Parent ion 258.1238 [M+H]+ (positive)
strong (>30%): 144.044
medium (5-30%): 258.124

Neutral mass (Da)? 257.1164
Empirical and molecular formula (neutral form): C14H15N3O2
Q: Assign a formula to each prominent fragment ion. 144.044 C9H6NO+
RDBE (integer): 9
Chemical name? 4-(1H-indole-6-carbonyl)-1,4-diazepan-2-one
Annotated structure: O=C1CN(C(=O)c2ccc3cc[nH]c3c2)CCCN1
MS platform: Orbitrap ID-X
Which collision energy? NCE 15%
